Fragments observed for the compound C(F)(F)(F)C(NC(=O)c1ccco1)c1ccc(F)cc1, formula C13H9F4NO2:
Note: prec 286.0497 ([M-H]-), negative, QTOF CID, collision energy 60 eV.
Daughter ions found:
over 30%:
110.0040, 124.0174, 130.0090, 144.0254, 150.0173
5 to 30%:
68.9941, 77.0036, 112.0194, 121.0275, 170.0396, 198.0177
